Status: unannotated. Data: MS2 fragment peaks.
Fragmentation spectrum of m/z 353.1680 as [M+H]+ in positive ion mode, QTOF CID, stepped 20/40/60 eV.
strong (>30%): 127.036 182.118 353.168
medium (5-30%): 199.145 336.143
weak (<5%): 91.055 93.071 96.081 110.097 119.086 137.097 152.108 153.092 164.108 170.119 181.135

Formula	C18H22F2N2O3
Smiles	NC(=O)C1CCOC1C1CCN(C(=O)Cc2ccc(F)cc2F)CC1
